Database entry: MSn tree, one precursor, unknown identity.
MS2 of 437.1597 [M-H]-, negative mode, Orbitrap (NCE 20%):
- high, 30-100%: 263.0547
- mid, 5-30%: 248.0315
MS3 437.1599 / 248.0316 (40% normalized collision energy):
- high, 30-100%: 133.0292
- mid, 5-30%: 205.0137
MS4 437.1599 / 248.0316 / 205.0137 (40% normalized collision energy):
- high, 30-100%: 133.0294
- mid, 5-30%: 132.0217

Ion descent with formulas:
C25H25O7-, minus C13H17O gives C12H8O6-, minus C2H3O gives C10H5O5-
Question: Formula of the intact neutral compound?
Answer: C25H26O7
Question: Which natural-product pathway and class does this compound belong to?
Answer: Shikimates and Phenylpropanoids / Lignans
Question: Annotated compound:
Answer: 2-O-methylbutyrolactone I
Question: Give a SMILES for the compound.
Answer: COC(=O)C1(Cc2ccc(O)c(CC=C(C)C)c2)OC(=O)C(OC)=C1c1ccc(O)cc1
Question: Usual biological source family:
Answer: Trichocomaceae
